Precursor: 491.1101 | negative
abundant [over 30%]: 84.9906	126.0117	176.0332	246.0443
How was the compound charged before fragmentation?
[M-H]-
Formula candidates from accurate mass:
C23H20ClF3N4O3 (-0.5 ppm), C18H26ClFN6O3S2 (-1.3 ppm), C12H26F5N6O3PS2 (+1.7 ppm); 248 CHNOPSFCl formulas within 5 ppm
What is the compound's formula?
C23H20ClF3N4O3
Label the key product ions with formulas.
246.0443 C12H9ClN3O-; 176.0332 C7H5F3NO-; 84.9906 CF3O-
Which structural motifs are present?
amide, benzene ring, piperidine, trifluoromethyl, aryl chloride
Can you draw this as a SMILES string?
O=C(Nc1ccc(OC(F)(F)F)cc1)C1CCCN(c2ccc(=O)n(-c3cccc(Cl)c3)n2)C1
Molecule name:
1-[1-(3-chlorophenyl)-6-oxo-1,6-dihydropyridazin-3-yl]-N-[4-(trifluoromethoxy)phenyl]piperidine-3-carboxamide
Which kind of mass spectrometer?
Orbitrap ID-X
Energy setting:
NCE 60%
